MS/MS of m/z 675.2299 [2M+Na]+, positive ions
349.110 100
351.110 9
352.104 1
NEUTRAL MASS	326.1201
FORMULA	C17H18N4OS
INSTRUMENT	Bruker timsTOF Pro 2
COLLISION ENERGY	stepped 20/40/60 eV
CCS	256.7
